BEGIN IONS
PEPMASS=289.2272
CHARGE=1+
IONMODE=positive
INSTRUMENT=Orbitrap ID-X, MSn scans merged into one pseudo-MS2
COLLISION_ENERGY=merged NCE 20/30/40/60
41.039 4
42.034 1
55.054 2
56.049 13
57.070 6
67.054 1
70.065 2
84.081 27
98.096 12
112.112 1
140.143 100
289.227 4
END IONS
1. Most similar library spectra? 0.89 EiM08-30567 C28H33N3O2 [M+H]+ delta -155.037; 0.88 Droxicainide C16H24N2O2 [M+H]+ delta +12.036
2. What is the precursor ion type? [M+H]+
3. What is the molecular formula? C18H28N2O
4. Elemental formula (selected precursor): C18H29N2O+
5. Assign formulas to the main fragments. 140.143 C9H18N+, 98.096 C6H12N+, 84.081 C5H10N+, 57.070 C4H9+, 56.049 C3H6N+, 41.039 C3H5+
6. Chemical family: Amino acids, peptides, and analogues
7. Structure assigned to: Levobupivacaine
8. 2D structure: CCCCN1CCCCC1C(=O)Nc1c(C)cccc1C
